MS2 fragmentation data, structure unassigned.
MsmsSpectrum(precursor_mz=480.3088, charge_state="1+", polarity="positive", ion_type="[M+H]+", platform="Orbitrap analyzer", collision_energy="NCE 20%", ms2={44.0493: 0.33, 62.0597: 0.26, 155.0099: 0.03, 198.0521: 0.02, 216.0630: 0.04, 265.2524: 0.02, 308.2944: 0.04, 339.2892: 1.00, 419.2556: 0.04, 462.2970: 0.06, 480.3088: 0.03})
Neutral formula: C23H46NO7P
Any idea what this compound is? LPE 18:1
Assigned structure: CCCCCCCCC=CCCCCCCCC(=O)OCC(O)COP(=O)(O)OCCN
